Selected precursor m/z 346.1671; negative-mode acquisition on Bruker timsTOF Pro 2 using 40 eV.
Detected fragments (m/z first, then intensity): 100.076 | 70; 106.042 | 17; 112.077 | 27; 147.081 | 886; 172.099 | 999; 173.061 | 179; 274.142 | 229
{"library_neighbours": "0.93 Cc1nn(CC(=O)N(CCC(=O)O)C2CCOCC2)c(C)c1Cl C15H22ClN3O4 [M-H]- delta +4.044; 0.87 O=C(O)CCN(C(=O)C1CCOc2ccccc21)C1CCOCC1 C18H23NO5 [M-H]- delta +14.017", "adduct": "[M-H]-", "neutral_mass": "347.1733", "candidate_formulas": "C12H23ClFN9 (-1.5 ppm), C19H25NO5 (+3.2 ppm), C17H22FN5O2 (-4.0 ppm), C14H26ClN5O3 (+5.6 ppm), C12H28ClF2N5S (+6.3 ppm); 36 CHNOPSFCl formulas within 10 ppm", "formula": "C19H25NO5", "precursor_ion": "C19H24NO5-", "fragments": "173.061 C11H9O2-; 172.099 C8H14NO3-; 147.081 C10H11O-", "rdbe": "8", "smiles": "O=C(O)CCN(C(=O)CC1CCOc2ccccc21)C1CCOCC1"}
